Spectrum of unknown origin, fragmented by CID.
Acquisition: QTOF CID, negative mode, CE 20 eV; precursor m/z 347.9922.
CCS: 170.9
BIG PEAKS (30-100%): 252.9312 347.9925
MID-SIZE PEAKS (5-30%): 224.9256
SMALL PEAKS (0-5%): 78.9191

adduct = [M-H]-
formula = C13H12BrN5S
smiles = Cn1ccnc1CSc1nnc(-c2ccccc2Br)[nH]1
